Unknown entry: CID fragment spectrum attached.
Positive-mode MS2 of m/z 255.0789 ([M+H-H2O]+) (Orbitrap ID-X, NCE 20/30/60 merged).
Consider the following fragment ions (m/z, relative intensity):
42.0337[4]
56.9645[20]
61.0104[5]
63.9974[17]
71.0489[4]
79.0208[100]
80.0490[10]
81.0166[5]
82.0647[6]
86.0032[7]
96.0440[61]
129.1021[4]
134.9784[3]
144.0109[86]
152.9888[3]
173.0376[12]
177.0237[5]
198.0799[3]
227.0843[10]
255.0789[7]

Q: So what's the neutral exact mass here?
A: 272.0831
Q: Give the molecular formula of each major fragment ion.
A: 227.0843 C10H15N2O2S+; 173.0376 C6H9N2O2S+; 144.0109 C5H6NO2S+; 96.0440 C5H6NO+; 80.0490 C5H6N+
Q: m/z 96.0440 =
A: C5H6NO+
Q: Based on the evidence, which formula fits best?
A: C11H16N2O4S
Q: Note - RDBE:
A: 5
Q: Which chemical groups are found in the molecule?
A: carboxylic acid; sulfonamide; piperidine
Q: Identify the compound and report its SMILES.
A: Cn1ccc(S(=O)(=O)N2CCC(C(=O)O)CC2)c1
